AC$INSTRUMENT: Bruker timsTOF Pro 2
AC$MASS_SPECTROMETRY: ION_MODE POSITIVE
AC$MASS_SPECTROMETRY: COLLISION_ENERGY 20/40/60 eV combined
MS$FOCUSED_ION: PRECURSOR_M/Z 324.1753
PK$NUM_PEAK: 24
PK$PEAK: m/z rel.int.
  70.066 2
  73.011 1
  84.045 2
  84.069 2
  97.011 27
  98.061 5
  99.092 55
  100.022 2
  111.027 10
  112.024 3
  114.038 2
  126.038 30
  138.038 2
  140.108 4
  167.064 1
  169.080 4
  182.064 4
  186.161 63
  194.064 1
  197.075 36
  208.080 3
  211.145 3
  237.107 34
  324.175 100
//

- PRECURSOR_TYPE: [M+H]+
- MONOISOTOPIC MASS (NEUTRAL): 323.1667
- Formula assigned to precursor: C16H26N3O2S+
- Write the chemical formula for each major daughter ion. 197.075 C9H13N2OS+, 186.161 C9H20N3O+, 99.092 C5H11N2+
- Propose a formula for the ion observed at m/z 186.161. C9H20N3O+
- m/z 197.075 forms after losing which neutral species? C7H13NO
- So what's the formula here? C16H25N3O2S
- What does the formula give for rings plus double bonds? 6
- What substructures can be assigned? amide; tertiary amine; piperazine; thiophene
- Translate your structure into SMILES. c1sccc1CCC(=O)N1CCN(CC(=O)NC(C)C)CC1
